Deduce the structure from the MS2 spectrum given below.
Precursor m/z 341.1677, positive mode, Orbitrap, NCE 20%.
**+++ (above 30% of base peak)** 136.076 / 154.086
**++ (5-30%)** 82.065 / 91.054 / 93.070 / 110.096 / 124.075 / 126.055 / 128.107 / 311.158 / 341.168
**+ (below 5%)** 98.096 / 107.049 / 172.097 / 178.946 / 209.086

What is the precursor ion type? [M+H]+
What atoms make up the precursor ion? C17H23F2N2O3+
MS2 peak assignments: 154.086 C8H12NO2+, 136.076 C8H10NO+, 93.070 C7H9+
Assignment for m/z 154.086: C8H12NO2+
Q: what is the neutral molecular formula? C17H22F2N2O3
What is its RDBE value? 7
Which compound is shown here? N-[1-(2,4-difluorophenoxy)propan-2-yl]-1-oxa-7-azaspiro[3.5]nonane-7-carboxamide
SMILES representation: CC(COc1ccc(F)cc1F)NC(=O)N1CCC2(CCO2)CC1
